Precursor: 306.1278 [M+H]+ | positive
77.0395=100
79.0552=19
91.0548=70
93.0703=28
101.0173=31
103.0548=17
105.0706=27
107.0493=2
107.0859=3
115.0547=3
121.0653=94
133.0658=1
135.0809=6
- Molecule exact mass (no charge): 305.1198
- What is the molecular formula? C15H19N3O2S
- Assigned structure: c1(C)ccc(CNC(=O)c2snnc2C)c(OCCC)c1
- Which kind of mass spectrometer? Bruker timsTOF Pro 2
- Energy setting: 60 eV
- Collision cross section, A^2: 177.5
